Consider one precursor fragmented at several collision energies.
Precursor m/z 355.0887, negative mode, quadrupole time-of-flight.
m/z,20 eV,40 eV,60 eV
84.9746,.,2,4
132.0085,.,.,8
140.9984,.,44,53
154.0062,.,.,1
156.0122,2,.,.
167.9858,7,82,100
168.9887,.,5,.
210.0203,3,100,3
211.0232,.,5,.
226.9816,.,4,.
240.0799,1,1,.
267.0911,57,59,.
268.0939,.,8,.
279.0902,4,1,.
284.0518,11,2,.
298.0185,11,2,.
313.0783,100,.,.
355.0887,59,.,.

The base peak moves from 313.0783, C14H18ClN2O2S-, at the lowest energy to 167.9858, C7H3ClNO2-, at the highest.
So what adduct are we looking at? [M-H]-
Based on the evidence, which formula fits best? C16H21ClN2O3S
Putative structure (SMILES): CC(=O)N1CSCC1C(=O)Nc1ccc(OCC(C)C)c(Cl)c1
Identify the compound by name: 3-acetyl-N-[3-chloro-4-(2-methylpropoxy)phenyl]-1,3-thiazolidine-4-carboxamide
